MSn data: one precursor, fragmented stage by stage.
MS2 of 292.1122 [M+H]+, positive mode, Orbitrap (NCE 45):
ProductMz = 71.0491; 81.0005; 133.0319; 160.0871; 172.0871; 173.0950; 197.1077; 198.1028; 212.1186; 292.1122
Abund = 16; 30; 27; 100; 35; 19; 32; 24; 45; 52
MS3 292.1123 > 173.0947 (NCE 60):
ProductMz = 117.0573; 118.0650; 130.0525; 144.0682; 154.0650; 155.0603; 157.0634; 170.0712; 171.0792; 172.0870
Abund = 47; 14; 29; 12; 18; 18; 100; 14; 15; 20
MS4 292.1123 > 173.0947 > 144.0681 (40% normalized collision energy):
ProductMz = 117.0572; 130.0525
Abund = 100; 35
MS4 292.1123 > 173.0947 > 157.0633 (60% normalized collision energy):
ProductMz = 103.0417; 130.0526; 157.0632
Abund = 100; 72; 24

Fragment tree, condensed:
C14H18N3O2S+ -(C4H7O2S)-> C10H11N3+ -(CH3N)-> C9H8N2+
C14H18N3O2S+ -(C4H7O2S)-> C10H11N3+ -(CH4)-> C9H7N3+
1. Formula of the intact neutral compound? C14H17N3O2S
2. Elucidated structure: Cc1ccc2ncnc(NCC3(S(C)(=O)=O)CC3)c2c1
